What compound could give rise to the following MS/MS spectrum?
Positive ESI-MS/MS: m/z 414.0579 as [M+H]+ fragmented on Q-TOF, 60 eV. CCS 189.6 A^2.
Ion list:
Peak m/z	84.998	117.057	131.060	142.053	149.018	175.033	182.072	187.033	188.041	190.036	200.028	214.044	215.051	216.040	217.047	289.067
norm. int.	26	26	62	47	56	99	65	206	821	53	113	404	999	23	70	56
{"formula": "C19H15N3O4S2", "smiles": "O=C(O)c1ccc(C)c(S(=O)(=O)Nc2ccc(-c3cn4ccsc4n3)cc2)c1", "name": "3-[(4-{imidazo[2,1-b][1,3]thiazol-6-yl}phenyl)sulfamoyl]-4-methylbenzoic acid"}
